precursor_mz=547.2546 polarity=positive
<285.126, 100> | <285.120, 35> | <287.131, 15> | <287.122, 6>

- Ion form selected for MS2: [2M+Na]+
- Which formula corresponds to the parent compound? C14H18N2O3
- Which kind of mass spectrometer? Bruker timsTOF Pro 2
- Which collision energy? 20 eV
- CCS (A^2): 226.8
